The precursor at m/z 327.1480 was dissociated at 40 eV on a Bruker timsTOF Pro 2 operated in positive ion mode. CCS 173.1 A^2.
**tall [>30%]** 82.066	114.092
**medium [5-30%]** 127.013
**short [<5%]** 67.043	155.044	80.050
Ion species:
[M+H]+
Formulas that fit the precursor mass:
C16H23ClN2O3 (+3.1 ppm), C14H20ClFN6 (-4.5 ppm), C17H18N4O3 (+8.7 ppm); 44 CHNOPSFCl formulas within 10 ppm
Empirical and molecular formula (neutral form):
C16H23ClN2O3
Structural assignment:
COc1ccc(CCNC(=O)C2CC(OC)CN2C)c(Cl)c1
